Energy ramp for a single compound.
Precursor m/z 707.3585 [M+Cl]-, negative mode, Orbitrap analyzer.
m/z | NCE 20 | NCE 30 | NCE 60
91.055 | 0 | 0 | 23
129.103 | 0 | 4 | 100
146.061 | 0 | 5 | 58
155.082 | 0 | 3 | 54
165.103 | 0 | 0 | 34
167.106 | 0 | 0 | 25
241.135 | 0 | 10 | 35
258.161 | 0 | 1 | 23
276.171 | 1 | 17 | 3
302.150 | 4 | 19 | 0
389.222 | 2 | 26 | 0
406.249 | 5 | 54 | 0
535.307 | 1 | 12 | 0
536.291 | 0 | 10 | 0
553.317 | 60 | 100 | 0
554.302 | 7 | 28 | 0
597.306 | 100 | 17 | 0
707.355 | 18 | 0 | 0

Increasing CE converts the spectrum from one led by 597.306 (C35H41N4O5-) to one led by 129.103 (C6H13N2O-).
{"fragments": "597.306 C35H41N4O5-; 554.302 C34H40N3O4-; 406.249 C25H32N3O2-; 276.171 C15H22N3O2-; 258.161 C15H20N3O-; 241.135 C15H17N2O-; 165.103 C9H13N2O-; 155.082 C7H11N2O2-", "formula": "C39H52N4O6", "class": "Hybrid peptides", "smiles": "CC(C)CC(NC(=O)C(Cc1ccccc1)CC(O)C(Cc1ccccc1)NC(=O)OC(C)(C)C)C(=O)NC(Cc1ccccc1)C(N)=O"}
